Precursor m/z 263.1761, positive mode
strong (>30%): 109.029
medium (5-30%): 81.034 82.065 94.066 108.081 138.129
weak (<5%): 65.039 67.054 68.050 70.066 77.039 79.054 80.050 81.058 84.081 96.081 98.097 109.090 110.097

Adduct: [M+H]+
Neutral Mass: 262.1681
Formula: C15H22N2O2
Fragments: 138.129 C9H16N+; 109.029 C6H5O2+; 108.081 C7H10N+; 94.066 C6H8N+; 81.034 C5H5O+
Smiles: Cc1ccoc1C(=O)NCC1CCN(C2CC2)CC1
Instrument: Bruker timsTOF Pro 2
Collision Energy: 60 eV
Ccs: 158.6
